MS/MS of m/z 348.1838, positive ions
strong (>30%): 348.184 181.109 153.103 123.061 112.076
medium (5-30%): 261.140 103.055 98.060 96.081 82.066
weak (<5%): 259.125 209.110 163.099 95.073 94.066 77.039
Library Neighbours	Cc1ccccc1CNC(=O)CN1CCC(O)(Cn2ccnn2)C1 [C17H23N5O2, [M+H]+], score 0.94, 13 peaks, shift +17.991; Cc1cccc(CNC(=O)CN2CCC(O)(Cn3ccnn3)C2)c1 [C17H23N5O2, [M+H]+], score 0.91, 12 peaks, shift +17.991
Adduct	[M+H]+
Neutral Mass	347.1758
Formula	C17H22FN5O2
Fragments	261.140 C15H18FN2O+, 153.103 C8H13N2O+, 123.061 C8H8F+, 112.076 C6H10NO+, 103.055 C8H7+, 98.060 C5H8NO+, 96.081 C6H10N+, 82.066 C5H8N+
Groups	amide; alcohol; tertiary amine; benzene ring; pyrrolidine; aryl fluoride
Smiles	Cc1ccc(CNC(=O)CN2CCC(O)(Cn3ccnn3)C2)cc1F
Name	N-[(3-fluoro-4-methylphenyl)methyl]-2-{3-hydroxy-3-[(1H-1,2,3-triazol-1-yl)methyl]pyrrolidin-1-yl}acetamide
Instrument	Bruker timsTOF Pro 2
Collision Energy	stepped 20/40/60 eV
Ccs	188.7
